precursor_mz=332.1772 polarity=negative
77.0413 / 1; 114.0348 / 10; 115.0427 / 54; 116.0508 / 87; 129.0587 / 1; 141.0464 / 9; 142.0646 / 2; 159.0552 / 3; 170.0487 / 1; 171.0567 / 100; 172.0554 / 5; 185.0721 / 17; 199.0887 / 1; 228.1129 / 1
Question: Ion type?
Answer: [M-H]-
Question: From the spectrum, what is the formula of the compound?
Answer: C21H23N3O
Question: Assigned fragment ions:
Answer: 171.0567 C10H7N2O-, 116.0508 C8H6N-, 115.0427 C8H5N-
Question: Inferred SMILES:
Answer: O=C(NCCCN1CCc2ccccc2C1)c1ccc2cc[nH]c2c1
Question: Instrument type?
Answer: Bruker timsTOF Pro 2
Question: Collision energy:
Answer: 60 eV
Question: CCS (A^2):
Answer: 185.0
